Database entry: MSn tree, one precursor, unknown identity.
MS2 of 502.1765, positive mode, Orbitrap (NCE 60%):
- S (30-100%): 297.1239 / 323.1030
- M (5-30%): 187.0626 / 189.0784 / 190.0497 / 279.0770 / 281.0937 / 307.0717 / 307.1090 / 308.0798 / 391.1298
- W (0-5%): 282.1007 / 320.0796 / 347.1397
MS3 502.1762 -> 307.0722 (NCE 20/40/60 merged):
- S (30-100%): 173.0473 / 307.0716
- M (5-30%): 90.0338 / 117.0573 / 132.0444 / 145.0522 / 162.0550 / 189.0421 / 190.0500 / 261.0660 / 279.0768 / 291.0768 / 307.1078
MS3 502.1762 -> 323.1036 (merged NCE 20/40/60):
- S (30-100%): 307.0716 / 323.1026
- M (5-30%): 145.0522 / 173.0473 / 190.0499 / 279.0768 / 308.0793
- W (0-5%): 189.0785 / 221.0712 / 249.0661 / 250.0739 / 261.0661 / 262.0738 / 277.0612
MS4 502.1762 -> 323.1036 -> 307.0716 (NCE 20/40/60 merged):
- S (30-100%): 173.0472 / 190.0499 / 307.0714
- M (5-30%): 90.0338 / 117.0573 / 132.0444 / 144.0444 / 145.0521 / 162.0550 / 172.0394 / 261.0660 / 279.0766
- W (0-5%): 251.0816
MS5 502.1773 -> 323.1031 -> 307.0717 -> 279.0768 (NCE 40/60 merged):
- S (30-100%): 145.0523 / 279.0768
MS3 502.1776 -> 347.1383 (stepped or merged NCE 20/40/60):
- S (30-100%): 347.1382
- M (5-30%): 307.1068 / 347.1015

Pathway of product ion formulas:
C28H25FN3O5+ -(C10H10FNO)-> C18H15N2O4+ -(CH4)-> C17H11N2O4+ -(CO)-> C16H11N2O3+
C28H25FN3O5+ -(C7H6FNO2)-> C21H19N2O3+
{"adduct": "[M+H]+", "formula": "C28H24FN3O5", "name": "Cabozantinib", "smiles": "COc1cc2nccc(Oc3ccc(NC(=O)C4(C(=O)Nc5ccc(F)cc5)CC4)cc3)c2cc1OC"}
